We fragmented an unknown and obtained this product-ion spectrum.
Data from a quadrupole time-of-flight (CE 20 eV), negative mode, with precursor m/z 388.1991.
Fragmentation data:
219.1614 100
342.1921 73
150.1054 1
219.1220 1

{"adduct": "[M+HCOO]-", "neutral_mass": "343.2008", "formula": "C18H25N5O2", "smiles": "Cc1cc(N2CCN(C(=O)NCc3ccoc3)CC2)nc(C(C)C)n1"}
